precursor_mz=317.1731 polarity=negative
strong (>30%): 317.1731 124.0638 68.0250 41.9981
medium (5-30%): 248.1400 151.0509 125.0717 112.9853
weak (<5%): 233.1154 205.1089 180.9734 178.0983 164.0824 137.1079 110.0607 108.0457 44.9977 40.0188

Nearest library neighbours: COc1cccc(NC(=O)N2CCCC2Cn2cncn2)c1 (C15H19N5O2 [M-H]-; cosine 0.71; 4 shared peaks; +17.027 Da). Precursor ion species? [M-H]-. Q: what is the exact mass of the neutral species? 318.1804. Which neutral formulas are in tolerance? C15H22N6O2 (-0.1 ppm), C12H26ClF3N4 (+1.8 ppm), C10H23ClN10 (+2.5 ppm), C20H24F2O (+2.7 ppm), C10H25F3N6S (-3.1 ppm); 12 CHNOPSFCl formulas within 5 ppm. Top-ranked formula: C15H22N6O2. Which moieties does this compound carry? urea; piperidine. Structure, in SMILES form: CC(C)c1cc(NC(=O)N2CCC(Cn3ccnn3)CC2)no1. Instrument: Orbitrap ID-X. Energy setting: NCE 30%.
